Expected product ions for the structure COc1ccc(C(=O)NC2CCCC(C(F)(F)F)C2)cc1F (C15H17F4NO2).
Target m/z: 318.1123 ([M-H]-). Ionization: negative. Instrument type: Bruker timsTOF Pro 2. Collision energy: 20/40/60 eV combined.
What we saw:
318.113	999
298.106	655
110.018	642
125.041	222
138.012	92
278.100	77
168.046	72
105.036	68
75.024	24
303.087	24
CCS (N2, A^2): 172.6
